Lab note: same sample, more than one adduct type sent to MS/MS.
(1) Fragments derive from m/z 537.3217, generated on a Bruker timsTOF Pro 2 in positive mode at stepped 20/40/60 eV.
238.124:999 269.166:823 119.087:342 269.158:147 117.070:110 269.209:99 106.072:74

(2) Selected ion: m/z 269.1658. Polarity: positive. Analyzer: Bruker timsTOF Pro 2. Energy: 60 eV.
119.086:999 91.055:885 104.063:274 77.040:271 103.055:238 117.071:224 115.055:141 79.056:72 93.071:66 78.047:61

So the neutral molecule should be 268.1572 from 537.3217 as [2M+H]+; 268.1585 from 269.1658 as [M+H]+.
Best-fit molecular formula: C17H20N2O
What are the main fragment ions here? from the [M+H]+ precursor, 119.086 C9H11+; 104.063 C8H8+; 103.055 C8H7+; 91.055 C7H7+; 77.040 C6H5+
Elucidated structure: CNC(=O)c1ccc(NCc2ccc(C)c(C)c2)cc1
Name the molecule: 4-{[(3,4-dimethylphenyl)methyl]amino}-N-methylbenzamide
